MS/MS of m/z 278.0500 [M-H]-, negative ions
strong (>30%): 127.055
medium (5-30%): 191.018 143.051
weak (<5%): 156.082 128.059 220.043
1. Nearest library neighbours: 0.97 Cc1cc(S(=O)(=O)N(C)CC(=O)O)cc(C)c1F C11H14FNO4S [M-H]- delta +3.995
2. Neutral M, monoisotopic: 279.0565
3. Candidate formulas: C13H13NO4S (+2.7 ppm), C6H13F3N3O4P (-8.2 ppm), C7H13ClF3N3O3 (-8.9 ppm); 33 CHNOPSFCl formulas within 10 ppm
4. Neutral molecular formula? C13H13NO4S
5. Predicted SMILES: CN(CC(=O)O)S(=O)(=O)c1ccc2ccccc2c1
6. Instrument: Bruker timsTOF Pro 2
7. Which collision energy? 40 eV
8. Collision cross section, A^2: 162.8
